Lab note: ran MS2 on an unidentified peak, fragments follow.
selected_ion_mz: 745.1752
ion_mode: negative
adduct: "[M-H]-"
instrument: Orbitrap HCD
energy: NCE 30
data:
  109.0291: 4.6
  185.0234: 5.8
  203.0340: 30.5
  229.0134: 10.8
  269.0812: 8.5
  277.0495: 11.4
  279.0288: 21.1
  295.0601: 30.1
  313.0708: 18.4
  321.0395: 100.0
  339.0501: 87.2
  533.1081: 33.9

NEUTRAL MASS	746.1847
PRECURSOR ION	C38H33O16-
FRAGMENTS	533.1081 C28H21O11-, 339.0501 C18H11O7-, 321.0395 C18H9O6-
FORMULA	C38H34O16
NP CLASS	Shikimates and Phenylpropanoids > Lignans
NAME	Dimethyl lithospermate B
SMILES	COC(=O)C(Cc1ccc(O)c(O)c1)OC(=O)C=Cc1ccc(O)c2c1C(C(=O)OC(Cc1ccc(O)c(O)c1)C(=O)OC)C(c1ccc(O)c(O)c1)O2
REPORTED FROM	Salvia przewalskii, Cynoglossum stylosum
